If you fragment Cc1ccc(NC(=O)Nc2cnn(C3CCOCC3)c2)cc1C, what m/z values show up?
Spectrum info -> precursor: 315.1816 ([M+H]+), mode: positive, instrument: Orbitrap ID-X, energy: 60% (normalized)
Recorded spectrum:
Big peaks (above 30% of base peak):
43.018 [C2H3O+] 55.054 [C4H7+] 57.044 57.070 [C4H9+] 67.054 [C5H7+] 69.044 [C3H5N2+] 84.055 [C3H6N3+] 96.055 [C4H6N3+] 107.073 [C7H9N+] 110.034 [C4H4N3O+] 122.096 [C8H12N+]
Mid-size peaks (5-30%):
41.038 [C3H5+] 85.064 [C5H9O+] 120.080 [C8H10N+] 122.034 [C5H4N3O+] 134.096
